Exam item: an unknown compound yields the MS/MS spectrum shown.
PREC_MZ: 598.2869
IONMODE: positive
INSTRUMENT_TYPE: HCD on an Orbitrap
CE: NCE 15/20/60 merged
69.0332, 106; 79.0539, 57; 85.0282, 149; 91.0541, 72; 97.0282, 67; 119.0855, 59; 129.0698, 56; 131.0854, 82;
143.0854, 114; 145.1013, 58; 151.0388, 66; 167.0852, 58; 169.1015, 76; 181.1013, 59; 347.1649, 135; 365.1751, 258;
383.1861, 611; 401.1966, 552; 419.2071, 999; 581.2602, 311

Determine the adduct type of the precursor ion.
[M+NH4]+
Precursor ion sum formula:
C29H44NO12+
Product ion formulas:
419.2071 C23H31O7+; 401.1966 C23H29O6+; 383.1861 C23H27O5+
m/z 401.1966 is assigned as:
C23H29O6+
Which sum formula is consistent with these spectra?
C29H40O12
Which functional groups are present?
alcohol; glycoside; epoxide; steroid-type tetracycle
Top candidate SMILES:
OC1C(O)C(CO)OC(OC23CCC4C(CCC5(C)C(c6ccc(=O)oc6)C(O)CC45O)C2(O)CCC2OC23)C1O
